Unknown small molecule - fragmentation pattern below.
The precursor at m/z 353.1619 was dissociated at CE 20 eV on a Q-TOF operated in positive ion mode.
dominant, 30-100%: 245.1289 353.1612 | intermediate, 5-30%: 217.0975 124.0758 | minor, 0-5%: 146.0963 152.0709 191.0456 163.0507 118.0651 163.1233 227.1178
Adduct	[M+H]+
Neutral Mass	352.1535
Formula	C19H20N4O3
Rdbe	12
Smiles	O=C(CCc1nc(-c2ccco2)no1)N1CCC(Nc2ccccc2)C1
